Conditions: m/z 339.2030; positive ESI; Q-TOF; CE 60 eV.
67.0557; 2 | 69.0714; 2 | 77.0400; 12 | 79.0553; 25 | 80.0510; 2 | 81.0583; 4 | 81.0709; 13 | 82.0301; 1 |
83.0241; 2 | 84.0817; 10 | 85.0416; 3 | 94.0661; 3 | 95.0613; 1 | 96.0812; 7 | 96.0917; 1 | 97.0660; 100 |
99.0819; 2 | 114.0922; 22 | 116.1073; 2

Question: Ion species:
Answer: [M+H]+
Question: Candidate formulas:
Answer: C16H26N4O4 (+0.9 ppm), C9H23F5N8 (-2.5 ppm), C10H27N8O3P (+4.0 ppm), C14H25F3N4O2 (+8.2 ppm); 28 CHNOPSFCl formulas within 10 ppm
Question: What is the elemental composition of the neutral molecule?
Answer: C16H26N4O4
Question: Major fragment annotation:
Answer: 114.0922 C6H12NO+; 97.0660 C6H9O+; 79.0553 C6H7+
Question: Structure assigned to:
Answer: 1-[(3-methyl-1,2,4-oxadiazol-5-yl)(oxan-4-yl)methyl]-3-[(oxan-2-yl)methyl]urea
Question: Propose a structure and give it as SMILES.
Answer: C1CCCOC1CNC(=O)NC(c1nc(C)no1)C1CCOCC1
